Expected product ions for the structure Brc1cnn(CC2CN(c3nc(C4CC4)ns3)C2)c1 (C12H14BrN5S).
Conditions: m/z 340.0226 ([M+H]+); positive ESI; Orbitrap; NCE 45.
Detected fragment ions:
above 30% of base peak | 100.0215 154.0434 194.0750 198.9869
5-30% | 68.0494 85.0106 98.0058 127.0325 158.9554 184.9713 230.9593 340.0230
below 5% | 69.0573 87.0012 119.0604 120.0682 133.0635 186.9868 241.0090
